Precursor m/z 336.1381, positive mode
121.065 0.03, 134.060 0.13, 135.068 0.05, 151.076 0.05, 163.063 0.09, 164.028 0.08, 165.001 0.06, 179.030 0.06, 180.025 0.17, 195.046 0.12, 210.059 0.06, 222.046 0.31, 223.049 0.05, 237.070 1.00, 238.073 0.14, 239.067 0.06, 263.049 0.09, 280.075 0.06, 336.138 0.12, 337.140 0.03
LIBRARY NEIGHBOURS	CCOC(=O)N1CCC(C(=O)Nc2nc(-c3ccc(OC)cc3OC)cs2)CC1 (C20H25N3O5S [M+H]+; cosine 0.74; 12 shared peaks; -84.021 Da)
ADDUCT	[M+H]+
FORMULA	C16H21N3O3S
SMILES	COc1ccc(-c2csc(NC(=O)NC(C)(C)C)n2)c(OC)c1
NAME	3-tert-butyl-1-[4-(2,4-dimethoxyphenyl)-1,3-thiazol-2-yl]urea
INSTRUMENT	Bruker timsTOF Pro 2
COLLISION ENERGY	stepped 20/40/60 eV
CCS	181.6
